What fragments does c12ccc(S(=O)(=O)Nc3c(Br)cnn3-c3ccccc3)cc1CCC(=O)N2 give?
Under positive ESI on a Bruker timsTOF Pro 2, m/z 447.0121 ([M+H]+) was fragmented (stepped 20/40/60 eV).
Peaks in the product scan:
+++ (over 30%): 235.983 [C9H7BrN3+] 236.990 447.013 [C18H16BrN4O3S+] | ++ (5 to 30%): 131.061 146.061 [C9H8NO+] 157.064 158.071 [C9H8N3+] 162.056
Collision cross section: 192.7
